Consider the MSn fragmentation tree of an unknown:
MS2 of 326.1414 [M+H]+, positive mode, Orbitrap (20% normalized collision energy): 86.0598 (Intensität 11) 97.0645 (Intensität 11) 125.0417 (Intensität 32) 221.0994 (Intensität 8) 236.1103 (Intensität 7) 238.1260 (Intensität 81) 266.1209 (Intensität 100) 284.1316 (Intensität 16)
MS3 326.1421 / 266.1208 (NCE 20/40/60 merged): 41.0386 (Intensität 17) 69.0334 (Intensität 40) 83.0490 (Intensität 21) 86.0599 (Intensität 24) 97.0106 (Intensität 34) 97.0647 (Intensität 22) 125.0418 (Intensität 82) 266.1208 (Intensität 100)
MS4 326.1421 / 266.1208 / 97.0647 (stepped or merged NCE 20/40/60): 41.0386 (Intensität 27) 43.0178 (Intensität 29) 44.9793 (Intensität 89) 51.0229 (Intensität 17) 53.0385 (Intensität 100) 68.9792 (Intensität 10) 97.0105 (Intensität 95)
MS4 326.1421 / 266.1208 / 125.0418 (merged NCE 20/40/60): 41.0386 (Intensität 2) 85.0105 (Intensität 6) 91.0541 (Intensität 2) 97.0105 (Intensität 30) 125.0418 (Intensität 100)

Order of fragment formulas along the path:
C16H24NO4S+, minus C2H4O2 gives C14H20NO2S+, minus C8H11NOS gives C6H9O+
C16H24NO4S+, minus C2H4O2 gives C14H20NO2S+, minus C7H11NO2 gives C7H9S+
Q: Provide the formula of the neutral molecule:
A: C16H23NO4S
Q: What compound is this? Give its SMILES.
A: CC(=O)OC(C)(C)C(=O)NCC1(c2ccsc2)CCOCC1
